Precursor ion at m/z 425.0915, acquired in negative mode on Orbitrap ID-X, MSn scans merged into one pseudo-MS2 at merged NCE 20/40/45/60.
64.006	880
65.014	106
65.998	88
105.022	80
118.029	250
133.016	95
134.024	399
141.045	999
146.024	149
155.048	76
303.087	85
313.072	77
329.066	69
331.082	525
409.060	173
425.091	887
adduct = [M-H]-
formula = C20H18N4O5S
fragments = 409.060 C19H13N4O5S-; 331.082 C18H11N4O3-; 329.066 C18H9N4O3-; 313.072 C18H9N4O2-; 303.087 C17H11N4O2-
rdbe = 14
smiles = COc1cccc(-c2nc3c(c(S(C)(=O)=O)nn3-c3ccccc3)c(=O)[nH]2)c1OC
